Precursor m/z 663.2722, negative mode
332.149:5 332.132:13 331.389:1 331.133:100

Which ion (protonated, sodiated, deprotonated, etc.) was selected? [2M-H]-
Assigned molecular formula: C17H21ClN4O
Parent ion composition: C34H41Cl2N8O2-
Instrument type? Bruker timsTOF Pro 2
Which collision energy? 20 eV
CCS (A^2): 246.1
